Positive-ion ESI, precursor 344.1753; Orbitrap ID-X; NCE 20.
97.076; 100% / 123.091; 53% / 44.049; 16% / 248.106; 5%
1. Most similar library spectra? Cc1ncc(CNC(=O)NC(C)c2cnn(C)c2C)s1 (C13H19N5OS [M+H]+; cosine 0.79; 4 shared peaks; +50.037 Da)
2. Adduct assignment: [M+H]+
3. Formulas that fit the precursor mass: C12H19F2N9O (-0.1 ppm), C14H25N5O3S (+0.6 ppm), C9H20F3N9O2 (-3.4 ppm); 22 CHNOPSFCl formulas within 5 ppm
4. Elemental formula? C14H25N5O3S
5. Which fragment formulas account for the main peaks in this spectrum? 248.106 C9H18N3O3S+, 123.091 C7H11N2+, 97.076 C5H9N2+, 44.049 C2H6N+
6. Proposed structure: Cc1c(C(C)NC(=O)NC2CCN(S(C)(=O)=O)CC2)cnn1C
